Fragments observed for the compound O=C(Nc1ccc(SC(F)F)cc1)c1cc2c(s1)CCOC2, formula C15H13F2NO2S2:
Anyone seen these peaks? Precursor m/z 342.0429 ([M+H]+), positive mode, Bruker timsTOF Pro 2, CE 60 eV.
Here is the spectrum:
m/z (Th)   I          label
108.0033   2          C6H4S+
109.0111   53         C6H5S+
124.0219   7          C6H6NS+
137.0060   100        C7H5OS+
167.0163   14         C8H7O2S+
CCS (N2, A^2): 179.5
